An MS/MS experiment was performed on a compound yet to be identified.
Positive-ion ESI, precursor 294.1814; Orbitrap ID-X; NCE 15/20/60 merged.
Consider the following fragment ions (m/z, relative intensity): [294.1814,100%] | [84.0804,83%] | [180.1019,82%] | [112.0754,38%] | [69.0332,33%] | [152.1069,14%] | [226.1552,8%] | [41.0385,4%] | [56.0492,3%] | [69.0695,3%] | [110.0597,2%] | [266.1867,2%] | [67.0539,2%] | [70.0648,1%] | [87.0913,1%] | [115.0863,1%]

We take [M+H]+, so the intact neutral weighs 294.1814 - 1.0073 = 293.1741 Da.
Entry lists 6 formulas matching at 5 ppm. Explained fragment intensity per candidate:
C15H23N3O3 +0.6 ppm, 100%
C8H23N9OS -1.7 ppm, 95%
C10H24ClN7O +3.5 ppm, 91%
C9H24N7O2P +4.1 ppm, 99%
Chosen: C15H23N3O3. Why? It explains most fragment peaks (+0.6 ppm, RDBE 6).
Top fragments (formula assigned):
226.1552 C11H20N3O2+, loss of C4H4O
180.1019 C10H14NO2+, loss of C5H10N2O
152.1069 C9H14NO+, loss of C6H10N2O2
112.0754 C6H10NO+, loss of C9H14N2O2
84.0804 C5H10N+, loss of C10H14N2O3; tetrahydropyridinium (piperidine type)
69.0332 C4H5O+, loss of C11H19N3O2
41.0385 C3H5+, loss of C12H19N3O3
Suggested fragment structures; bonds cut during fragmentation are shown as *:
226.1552 *N1CCCC(C(=O)N2CCNC(=O)C2C)C1
180.1019 *C(=O)C1CCCN(C(=O)C2CC2)C1
152.1069 *C1CCCN(C(=O)C2CC2)C1
84.0804 *C1CCCN(*)C1
Structure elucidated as CC1C(=O)NCCN1C(=O)C1CCCN(C(=O)C2CC2)C1; its formula is C15H23N3O3.
Stereochemistry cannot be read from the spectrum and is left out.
